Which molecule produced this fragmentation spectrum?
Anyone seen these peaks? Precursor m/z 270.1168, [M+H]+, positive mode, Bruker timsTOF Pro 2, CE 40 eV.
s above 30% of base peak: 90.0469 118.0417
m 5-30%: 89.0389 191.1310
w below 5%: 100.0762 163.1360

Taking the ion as [M+H]+, the neutral mass is 270.1168 - 1.0073 = 269.1095 Da.
formula_candidates=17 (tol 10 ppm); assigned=C13H19NO3S; error=+3.6 ppm; rdbe=5
Interpreting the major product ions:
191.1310 C12H17NO+, loss of CH3O2S
118.0417 C8H6O+, loss of C5H14NO2S
90.0469 C7H6+, loss of C6H14NO3S
89.0389 C7H5+, loss of C6H15NO3S
Conclusion: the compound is c1(CS(C)(=O)=O)ccc(C(=O)N(CC)CC)cc1, formula C13H19NO3S.
